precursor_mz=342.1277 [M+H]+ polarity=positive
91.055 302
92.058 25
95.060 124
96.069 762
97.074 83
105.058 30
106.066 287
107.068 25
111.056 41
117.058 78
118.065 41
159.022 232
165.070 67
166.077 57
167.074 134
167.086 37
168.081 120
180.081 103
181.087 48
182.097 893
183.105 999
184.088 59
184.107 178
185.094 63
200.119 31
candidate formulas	C15H20FN3O3S (-1.5 ppm), C18H19N3O2S (+1.8 ppm), C15H23ClF3NS (+3.6 ppm), C10H15F4N7O2 (-5.6 ppm), C18H16FN3O3 (+8.4 ppm); 64 CHNOPSFCl formulas within 10 ppm
formula	C18H19N3O2S
diagnostic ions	91.055 = benzyl/tropylium
smiles	c1(Cc2ccccc2)ccccc1NS(=O)(=O)c1c(C)n[nH]c1C
name	N-(2-benzylphenyl)-3,5-dimethyl-1H-pyrazole-4-sulfonamide
instrument	Bruker timsTOF Pro 2
collision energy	40 eV
ccs	171.2
